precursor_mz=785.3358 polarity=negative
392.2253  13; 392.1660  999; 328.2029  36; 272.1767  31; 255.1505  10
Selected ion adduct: [2M-H]-
Calculate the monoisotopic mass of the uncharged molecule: 393.1722
State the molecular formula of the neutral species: C19H27N3O4S
Molecular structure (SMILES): N1(C(=O)CC)CCCC(C(=O)N2CCc3c(cccc3S(=O)(=O)NC)C2)C1
Instrument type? Bruker timsTOF Pro 2
Which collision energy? 40 eV
Collision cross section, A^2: 274.3
